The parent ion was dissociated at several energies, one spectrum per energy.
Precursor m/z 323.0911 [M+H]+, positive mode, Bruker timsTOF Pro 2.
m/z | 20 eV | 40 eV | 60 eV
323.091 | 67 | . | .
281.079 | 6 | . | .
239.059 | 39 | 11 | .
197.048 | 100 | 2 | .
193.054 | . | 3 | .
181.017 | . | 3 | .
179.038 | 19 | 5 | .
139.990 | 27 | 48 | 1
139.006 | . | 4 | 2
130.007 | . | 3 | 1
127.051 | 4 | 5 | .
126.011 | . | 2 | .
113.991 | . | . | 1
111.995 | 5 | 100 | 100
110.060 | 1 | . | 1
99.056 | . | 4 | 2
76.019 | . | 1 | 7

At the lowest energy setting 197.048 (C9H10ClN2O+) is the base peak; at the highest, 111.995 (C5H3ClN+) is.
fragments: 239.059 C11H12ClN2O2+, 197.048 C9H10ClN2O+, 179.038 C9H8ClN2+, 139.990 C6H3ClNO+, 111.995 C5H3ClN+
formula: C14H15ClN4O3
smiles: Cc1nnc(C2CN(C(=O)c3ccc(Cl)cn3)CC(C)O2)o1
